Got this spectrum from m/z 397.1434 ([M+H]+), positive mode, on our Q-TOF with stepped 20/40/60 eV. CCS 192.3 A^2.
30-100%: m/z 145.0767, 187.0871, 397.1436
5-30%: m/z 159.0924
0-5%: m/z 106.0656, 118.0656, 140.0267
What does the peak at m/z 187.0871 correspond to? C11H11N2O+. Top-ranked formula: C21H21ClN4O2. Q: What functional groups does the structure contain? amide; lactam; benzene ring; imidazole; aryl chloride. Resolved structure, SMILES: Cc1cccc2[nH]c(CCC(=O)NC3CCN(c4cccc(Cl)c4)C3=O)nc12. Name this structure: N-[1-(3-chlorophenyl)-2-oxopyrrolidin-3-yl]-3-(4-methyl-1H-1,3-benzodiazol-2-yl)propanamide.
